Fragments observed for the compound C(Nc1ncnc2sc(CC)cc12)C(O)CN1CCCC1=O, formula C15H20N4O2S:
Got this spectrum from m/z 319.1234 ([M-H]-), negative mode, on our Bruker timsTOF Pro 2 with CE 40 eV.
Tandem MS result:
178.044 100
192.060 84
162.014 73
163.033 59
177.038 43
176.028 31
220.058 20
84.045 14
136.023 12
202.045 12
177.050 9
CCS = 179.5
